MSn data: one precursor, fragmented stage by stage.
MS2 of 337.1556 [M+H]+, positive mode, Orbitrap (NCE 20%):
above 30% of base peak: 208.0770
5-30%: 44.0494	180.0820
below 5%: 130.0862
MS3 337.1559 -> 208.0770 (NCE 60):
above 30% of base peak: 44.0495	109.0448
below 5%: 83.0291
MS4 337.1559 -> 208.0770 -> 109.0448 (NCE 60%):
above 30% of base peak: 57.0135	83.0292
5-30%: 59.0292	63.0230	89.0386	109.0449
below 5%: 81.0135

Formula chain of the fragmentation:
C17H22FN2O4+ -(C6H11NO2)-> C11H11FNO2+ -(C4H5NO2)-> C7H6F+
formula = C17H21FN2O4
smiles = CN(CC(=O)N1CCCC(C(=O)O)C1)C(=O)Cc1ccccc1F
